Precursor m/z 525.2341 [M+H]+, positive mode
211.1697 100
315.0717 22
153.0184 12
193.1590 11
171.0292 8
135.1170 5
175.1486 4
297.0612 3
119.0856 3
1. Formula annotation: C26H36O11
2. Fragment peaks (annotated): 315.0717 C13H15O9+; 211.1697 C13H23O2+; 153.0184 C7H5O4+
3. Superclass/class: Fatty acyl glycosides
4. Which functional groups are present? ester, ketone, phenol, alcohol, glycoside, benzene ring
5. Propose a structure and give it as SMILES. CC1=CC(=O)CC(C)(C)C1CCC(C)OC1OC(COC(=O)c2cc(O)c(O)c(O)c2)C(O)C(O)C1O
6. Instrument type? Orbitrap ID-X
7. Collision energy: 15% (normalized)
